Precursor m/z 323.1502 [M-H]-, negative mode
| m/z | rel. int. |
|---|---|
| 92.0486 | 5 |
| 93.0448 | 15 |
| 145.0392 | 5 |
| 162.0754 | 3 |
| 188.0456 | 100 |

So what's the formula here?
C18H20N4O2
Assign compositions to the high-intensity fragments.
188.0456 C9H6N3O2-, 93.0448 C5H5N2-, 92.0486 C6H6N-
Rings/DBs:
11
Structure, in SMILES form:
CN(C(=O)Nc1ccncc1)C1CCCN(c2ccccc2)C1=O
MS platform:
Bruker timsTOF Pro 2
Which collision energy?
40 eV
Collision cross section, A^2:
179.1
